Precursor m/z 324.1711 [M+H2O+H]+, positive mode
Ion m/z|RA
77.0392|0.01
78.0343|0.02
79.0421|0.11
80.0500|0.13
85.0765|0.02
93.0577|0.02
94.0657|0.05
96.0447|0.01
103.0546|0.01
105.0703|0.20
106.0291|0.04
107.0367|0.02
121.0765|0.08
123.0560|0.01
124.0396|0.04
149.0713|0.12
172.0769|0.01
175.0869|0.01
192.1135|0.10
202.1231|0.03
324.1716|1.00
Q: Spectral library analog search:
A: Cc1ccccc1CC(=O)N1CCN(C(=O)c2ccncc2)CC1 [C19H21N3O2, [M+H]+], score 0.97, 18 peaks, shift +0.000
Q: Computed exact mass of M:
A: 305.1540
Q: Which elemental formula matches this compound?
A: C16H20FN3O2
Q: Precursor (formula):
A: C16H23FN3O3+
Q: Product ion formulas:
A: 149.0713 C8H9N2O+; 105.0703 C8H9+; 80.0500 C5H6N+
Q: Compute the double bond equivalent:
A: 8
Q: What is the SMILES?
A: NC(=O)C1CC(F)CN1CC(=O)N1CCc2ccccc2C1
Q: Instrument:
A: Bruker timsTOF Pro 2
Q: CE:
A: 20/40/60 eV combined
Q: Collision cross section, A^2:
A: 176.7
